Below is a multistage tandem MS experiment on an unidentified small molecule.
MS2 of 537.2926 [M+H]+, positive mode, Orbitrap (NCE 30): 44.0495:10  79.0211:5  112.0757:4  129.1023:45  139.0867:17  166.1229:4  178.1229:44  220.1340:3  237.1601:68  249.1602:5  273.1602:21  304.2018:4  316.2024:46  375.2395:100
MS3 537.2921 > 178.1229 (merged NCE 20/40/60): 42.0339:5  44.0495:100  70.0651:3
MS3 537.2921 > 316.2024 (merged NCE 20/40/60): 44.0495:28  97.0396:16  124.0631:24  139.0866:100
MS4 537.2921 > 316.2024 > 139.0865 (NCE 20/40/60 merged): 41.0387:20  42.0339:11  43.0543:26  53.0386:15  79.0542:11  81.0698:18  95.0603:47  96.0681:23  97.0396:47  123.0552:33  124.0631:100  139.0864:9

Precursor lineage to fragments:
C26H41N4O8+ -(C15H25N3O7)-> C11H16NO+
C26H41N4O8+ -(C8H15NO6)-> C18H26N3O2+ -(C11H15NO)-> C7H11N2O+
Give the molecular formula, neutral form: C26H40N4O8. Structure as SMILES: Cc1cc(OCCCNCCC(N)=O)ccc1Cc1c(OC2OC(CO)C(O)C(O)C2O)n[nH]c1C(C)C.
